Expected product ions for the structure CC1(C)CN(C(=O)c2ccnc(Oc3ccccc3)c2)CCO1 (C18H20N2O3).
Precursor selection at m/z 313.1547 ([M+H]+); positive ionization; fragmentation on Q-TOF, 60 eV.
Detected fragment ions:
strong (>30%): 77.039 104.050 115.055 143.073 171.068 172.076
medium (5-30%): 78.035 142.066 144.081 170.061 185.084 198.092
CCS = 178.3
